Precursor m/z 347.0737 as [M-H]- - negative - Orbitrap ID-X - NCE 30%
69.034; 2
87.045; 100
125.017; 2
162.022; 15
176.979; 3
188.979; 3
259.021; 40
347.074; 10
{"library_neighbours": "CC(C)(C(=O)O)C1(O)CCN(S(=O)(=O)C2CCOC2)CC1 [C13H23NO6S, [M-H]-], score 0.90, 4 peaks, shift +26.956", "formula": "C13H20N2O5S2", "rdbe": "5", "groups": "carboxylic acid; alcohol; sulfonamide; piperidine; thiazole", "smiles": "Cc1ncc(S(=O)(=O)N2CCC(O)(C(C)(C)C(=O)O)CC2)s1", "name": "2-{4-hydroxy-1-[(2-methyl-1,3-thiazol-5-yl)sulfonyl]piperidin-4-yl}-2-methylpropanoic acid"}
